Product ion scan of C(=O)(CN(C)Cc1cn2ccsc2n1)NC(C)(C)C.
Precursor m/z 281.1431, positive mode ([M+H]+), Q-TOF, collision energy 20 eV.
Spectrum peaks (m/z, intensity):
strong (>30%): 137.018 [C6H5N2S+] 180.060 [C8H10N3S+] 281.144 [C13H21N4OS+]
medium (5-30%): 208.054 [C9H10N3OS+]
